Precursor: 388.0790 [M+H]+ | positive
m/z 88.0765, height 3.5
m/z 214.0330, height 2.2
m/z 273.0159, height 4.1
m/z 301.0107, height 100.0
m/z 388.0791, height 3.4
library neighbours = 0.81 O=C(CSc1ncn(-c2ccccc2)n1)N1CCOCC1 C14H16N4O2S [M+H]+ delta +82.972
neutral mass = 387.0711
formula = C18H17N3O3S2
precursor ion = C18H18N3O3S2+
fragments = 301.0107 C14H9N2O2S2+, 273.0159 C13H9N2OS2+, 88.0765 C4H10NO+
groups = amide, thioether, benzene ring, morpholine, thiophene, pyrimidine
smiles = O=C(CSc1nc(O)c2c(-c3ccccc3)csc2n1)N1CCOCC1
instrument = Bruker timsTOF Pro 2
collision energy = 20 eV
ccs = 191.2
